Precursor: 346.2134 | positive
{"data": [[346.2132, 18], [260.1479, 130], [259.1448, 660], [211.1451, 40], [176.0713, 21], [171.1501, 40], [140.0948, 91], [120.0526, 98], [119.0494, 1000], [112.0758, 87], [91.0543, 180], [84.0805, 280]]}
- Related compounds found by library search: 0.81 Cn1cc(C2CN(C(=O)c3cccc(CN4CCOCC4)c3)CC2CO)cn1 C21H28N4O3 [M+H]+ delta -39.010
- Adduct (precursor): [M+H]+
- Possible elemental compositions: C10H29FN7O3P (+2.2 ppm), C19H27N3O3 (+2.6 ppm), C18H32ClNO3 (-2.7 ppm), C13H28N7O2P (+5.5 ppm), C14H25F2N7O (-7.9 ppm); 27 CHNOPSFCl formulas within 10 ppm
- What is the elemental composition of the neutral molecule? C19H27N3O3
- Groups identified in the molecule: amide; tertiary amine; benzene ring; morpholine; pyrrolidine
- Annotated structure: Cc1ccccc1C(=O)NCC(=O)N1CCCC1CN1CCOCC1
- Instrument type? Bruker timsTOF Pro 2
- Which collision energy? 40 eV
- Collision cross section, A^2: 177.8
